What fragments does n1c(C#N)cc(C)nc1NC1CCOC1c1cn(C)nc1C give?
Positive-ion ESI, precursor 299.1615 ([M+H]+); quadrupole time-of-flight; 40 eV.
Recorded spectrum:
94.0656	4	C6H8N+
97.0764	8	C5H9N2+
106.0654	8	C7H8N+
109.0763	42	C6H9N2+
118.0404	7	C6H4N3+
119.0610	4	C7H7N2+
120.0563	4	C6H6N3+
130.0653	4	C9H8N+
132.0689	13	C8H8N2+
135.0670	13	C6H7N4+
135.0919	6	C8H11N2+
137.0716	13	C7H9N2O+
147.0671	100	C7H7N4+
159.0680	5	C8H7N4+
165.1027	8	C9H13N2O+
173.0828	16	C9H9N4+
175.0624	19	C8H7N4O+
175.0982	5	C9H11N4+
185.0830	15	C10H9N4+
203.0936	14	C10H11N4O+
CCS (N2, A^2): 165.8
